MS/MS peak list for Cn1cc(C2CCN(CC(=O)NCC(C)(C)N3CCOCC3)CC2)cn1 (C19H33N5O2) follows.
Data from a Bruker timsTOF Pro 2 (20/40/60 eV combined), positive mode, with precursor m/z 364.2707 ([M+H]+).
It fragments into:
      m/z rel. int.
-------------------
  70.0663         6
  95.0610         2
 107.0610        10
 135.0922        53
 142.1232         4
 178.1345        81
 277.2030        47
 364.2715       100
